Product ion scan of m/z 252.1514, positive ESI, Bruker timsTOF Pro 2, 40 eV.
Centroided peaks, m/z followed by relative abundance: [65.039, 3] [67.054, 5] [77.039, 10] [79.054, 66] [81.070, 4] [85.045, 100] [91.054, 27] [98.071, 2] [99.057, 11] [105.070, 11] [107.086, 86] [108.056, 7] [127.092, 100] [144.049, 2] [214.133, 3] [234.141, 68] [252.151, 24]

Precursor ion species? [M+H]+
Give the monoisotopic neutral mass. 251.1434
Major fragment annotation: 234.141 C13H17FN3+, 127.092 C8H12F+, 107.086 C8H11+, 105.070 C8H9+, 91.054 C7H7+, 85.045 C5H6F+, 79.054 C6H7+, 77.039 C6H5+
What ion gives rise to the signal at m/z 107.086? C8H11+
Losses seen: H2O (water) to 234.141
Based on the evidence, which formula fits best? C13H18FN3O
RDBE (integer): 6
Substructure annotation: amide, pyrazole
What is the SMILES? Cc1cc(NC(=O)C23CCC(F)(CC2)CC3)[nH]n1
